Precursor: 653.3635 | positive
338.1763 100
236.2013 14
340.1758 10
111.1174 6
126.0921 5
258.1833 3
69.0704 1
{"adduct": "[2M+Na]+", "formula": "C16H29NO3S", "fragments": "338.1763 C16H29NNaO3S+; 236.2013 C15H26NO+; 126.0921 C7H12NO+; 111.1174 C8H15+", "groups": "amide; sulfone; long alkyl chain", "smiles": "CN(C(=O)CC1(CS(C)(=O)=O)CC1)C1CCCCCCC1", "instrument": "Bruker timsTOF Pro 2", "collision_energy": "60 eV", "ccs": "255.8"}
